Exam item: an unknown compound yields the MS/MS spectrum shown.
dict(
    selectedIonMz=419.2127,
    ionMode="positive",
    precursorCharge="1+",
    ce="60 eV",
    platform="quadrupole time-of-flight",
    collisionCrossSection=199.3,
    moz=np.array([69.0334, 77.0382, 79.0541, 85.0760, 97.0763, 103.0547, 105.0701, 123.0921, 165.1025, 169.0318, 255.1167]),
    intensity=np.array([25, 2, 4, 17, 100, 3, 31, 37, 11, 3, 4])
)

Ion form [M+H]+; neutral M computed as 419.2127 - 1.0073 = 418.2054.
Accurate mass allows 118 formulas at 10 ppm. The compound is C21H30N4O3S (+3.7 ppm, 9 rings plus double bonds).
Here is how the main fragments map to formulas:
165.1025 C9H13N2O+, loss of C12H18N2O2S
123.0921 C7H11N2+, loss of C14H20N2O3S
105.0701 C8H9+, loss of C13H22N4O3S
97.0763 C5H9N2+, loss of C16H22N2O3S
85.0760 C4H9N2+, loss of C17H22N2O3S
69.0334 C4H5O+, loss of C17H26N4O2S
Cleaved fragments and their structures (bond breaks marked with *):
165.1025 *C(=O)CC(C)n1nc(C)cc1C
123.0921 *C(C)n1nc(C)cc1C
105.0701 *c1ccc(C)c(C)c1
97.0763 *n1nc(C)cc1C
Formula C21H30N4O3S - structure Cc1cc(C)n(C(C)CC(=O)N2CCN(S(=O)(=O)c3ccc(C)c(C)c3)CC2)n1.
